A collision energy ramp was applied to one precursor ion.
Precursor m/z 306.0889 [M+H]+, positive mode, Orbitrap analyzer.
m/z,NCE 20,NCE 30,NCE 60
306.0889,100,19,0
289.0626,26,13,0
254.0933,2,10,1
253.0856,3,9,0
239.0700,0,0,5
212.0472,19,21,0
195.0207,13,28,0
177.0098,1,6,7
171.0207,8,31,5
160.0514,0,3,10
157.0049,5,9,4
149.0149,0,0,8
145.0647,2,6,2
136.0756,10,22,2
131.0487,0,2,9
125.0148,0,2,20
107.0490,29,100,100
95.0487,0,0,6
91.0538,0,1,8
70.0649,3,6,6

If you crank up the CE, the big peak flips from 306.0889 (C16H17ClNO3+) to 107.0490 (C7H7O+).
Annotate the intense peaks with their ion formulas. 289.0626 C16H14ClO3+; 212.0472 C10H11ClNO2+; 195.0207 C10H8ClO2+; 171.0207 C8H8ClO2+; 160.0514 C7H11ClNO+; 136.0756 C8H10NO+; 125.0148 C7H6Cl+; 107.0490 C7H7O+
Write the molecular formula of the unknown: C16H16ClNO3
Suggested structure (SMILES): Oc1ccc(C2CNCCc3c2cc(O)c(O)c3Cl)cc1
Identity: fenoldopam
